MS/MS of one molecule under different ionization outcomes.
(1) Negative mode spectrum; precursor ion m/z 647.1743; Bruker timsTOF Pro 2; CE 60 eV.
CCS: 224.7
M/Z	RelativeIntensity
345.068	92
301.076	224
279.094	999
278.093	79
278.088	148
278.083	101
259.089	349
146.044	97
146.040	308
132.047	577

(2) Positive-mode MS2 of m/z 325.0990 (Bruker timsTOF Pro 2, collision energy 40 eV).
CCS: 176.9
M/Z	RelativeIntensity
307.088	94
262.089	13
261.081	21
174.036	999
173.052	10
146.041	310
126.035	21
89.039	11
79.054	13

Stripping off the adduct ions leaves 324.0908 from 647.1743 as [2M-H]-; 324.0917 from 325.0990 as [M+H]+.
1. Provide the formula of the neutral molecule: C18H13FN2O3
2. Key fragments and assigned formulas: from the [M+H]+ precursor, 307.088 C18H12FN2O2+; 174.036 C10H5FNO+; 146.041 C9H5FN+
3. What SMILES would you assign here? O=C(O)Cc1cccc(NC(=O)c2cc(F)cc3cccnc23)c1
